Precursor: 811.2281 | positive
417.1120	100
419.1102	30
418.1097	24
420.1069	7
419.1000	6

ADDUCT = [2M+Na]+
FORMULA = C21H19ClN4O2
INSTRUMENT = Bruker timsTOF Pro 2
COLLISION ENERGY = 40 eV
CCS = 294.8
